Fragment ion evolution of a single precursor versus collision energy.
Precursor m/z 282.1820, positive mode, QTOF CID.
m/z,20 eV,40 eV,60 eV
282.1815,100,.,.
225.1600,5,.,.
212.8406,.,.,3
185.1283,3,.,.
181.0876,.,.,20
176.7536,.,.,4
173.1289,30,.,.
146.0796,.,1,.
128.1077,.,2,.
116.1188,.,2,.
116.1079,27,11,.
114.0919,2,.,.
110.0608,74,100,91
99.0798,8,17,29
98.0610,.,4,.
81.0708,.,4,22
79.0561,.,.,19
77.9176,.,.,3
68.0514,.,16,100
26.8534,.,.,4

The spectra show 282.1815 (C14H24N3O3+) as the strongest signal at low energy, with 68.0514 (C4H6N+) taking its place at high energy.
- Adduct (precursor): [M+H]+
- Annotate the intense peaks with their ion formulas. 173.1289 C8H17N2O2+; 116.1079 C6H14NO+; 110.0608 C6H8NO+; 99.0798 C6H11O+; 81.0708 C6H9+; 79.0561 C6H7+; 68.0514 C4H6N+
- From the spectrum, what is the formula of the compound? C14H23N3O3
- Give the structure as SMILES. Cc1noc(C)c1CN(C)C(=O)NC(C)C1CCCO1
